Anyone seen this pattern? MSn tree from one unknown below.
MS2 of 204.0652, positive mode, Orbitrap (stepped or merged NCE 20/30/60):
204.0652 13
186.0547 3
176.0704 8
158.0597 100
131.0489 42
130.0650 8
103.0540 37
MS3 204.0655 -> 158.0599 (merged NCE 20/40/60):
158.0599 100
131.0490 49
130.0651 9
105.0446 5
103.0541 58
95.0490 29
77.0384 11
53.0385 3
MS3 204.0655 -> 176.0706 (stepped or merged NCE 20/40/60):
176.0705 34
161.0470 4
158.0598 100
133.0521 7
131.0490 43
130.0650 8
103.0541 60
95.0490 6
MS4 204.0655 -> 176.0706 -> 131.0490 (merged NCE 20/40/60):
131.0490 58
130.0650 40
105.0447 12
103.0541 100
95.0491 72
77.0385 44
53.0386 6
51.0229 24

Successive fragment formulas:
C11H10NO3+ -(CH2O2)-> C10H8NO+
C11H10NO3+ -(CO)-> C10H10NO2+ -(CH3NO)-> C9H7O+
1. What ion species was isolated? [M+H]+
2. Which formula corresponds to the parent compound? C11H9NO3
3. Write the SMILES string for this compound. O=C(O)Cc1cc2ccccc2c(=O)[nH]1
4. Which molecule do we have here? 2-(1-oxo-1,2-dihydroisoquinolin-3-yl)acetic acid
